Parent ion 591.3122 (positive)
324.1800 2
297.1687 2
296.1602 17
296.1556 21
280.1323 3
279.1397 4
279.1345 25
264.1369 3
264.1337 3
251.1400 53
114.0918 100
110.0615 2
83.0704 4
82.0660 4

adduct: [2M+H]+
formula: C14H21N3O4
fragments: 279.1345 C14H19N2O4+; 251.1400 C13H19N2O3+; 114.0918 C6H12NO+
groups: amide, methoxy, pyrrolidine
smiles: COCC1(C(N)=O)CCCN1C(=O)Cc1c(C)noc1C
instrument: Bruker timsTOF Pro 2
collision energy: 20/40/60 eV combined
